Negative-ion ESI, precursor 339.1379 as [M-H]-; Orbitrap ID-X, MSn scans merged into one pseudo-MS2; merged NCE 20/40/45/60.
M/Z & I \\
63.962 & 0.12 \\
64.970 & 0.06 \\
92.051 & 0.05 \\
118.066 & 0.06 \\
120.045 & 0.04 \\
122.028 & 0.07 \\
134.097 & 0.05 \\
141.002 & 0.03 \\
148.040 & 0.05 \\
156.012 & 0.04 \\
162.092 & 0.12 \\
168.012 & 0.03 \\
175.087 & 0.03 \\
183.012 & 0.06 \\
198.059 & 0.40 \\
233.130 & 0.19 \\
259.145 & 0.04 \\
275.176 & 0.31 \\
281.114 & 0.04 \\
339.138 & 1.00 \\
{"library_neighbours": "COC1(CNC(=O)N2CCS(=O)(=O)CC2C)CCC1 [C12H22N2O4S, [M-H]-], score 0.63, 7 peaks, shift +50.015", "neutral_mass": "340.1457", "candidate_formulas": "C9H19ClF2N10 (+0.3 ppm), C19H20F4O (+0.4 ppm), C16H24N2O4S (-1.5 ppm); 31 CHNOPSFCl formulas within 5 ppm", "formula": "C16H24N2O4S", "rdbe": "6", "smiles": "CC(C)NS(=O)(=O)c1ccc(C(=O)N2CCC(C)C(O)C2)cc1"}
